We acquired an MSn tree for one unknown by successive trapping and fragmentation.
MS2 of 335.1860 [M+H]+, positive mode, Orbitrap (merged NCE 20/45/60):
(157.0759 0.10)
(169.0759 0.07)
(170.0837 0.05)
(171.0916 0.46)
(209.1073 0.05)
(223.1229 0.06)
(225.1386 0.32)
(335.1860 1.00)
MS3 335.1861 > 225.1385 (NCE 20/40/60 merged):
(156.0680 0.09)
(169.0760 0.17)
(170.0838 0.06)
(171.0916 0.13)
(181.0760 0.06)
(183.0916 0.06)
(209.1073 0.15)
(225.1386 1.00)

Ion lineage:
C20H23N4O+ -(C5H6N2O)-> C15H17N2+
{"formula": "C20H22N4O", "smiles": "Cc1cnc(OCC2CCCN(c3ccnc4ccccc34)C2)nc1"}
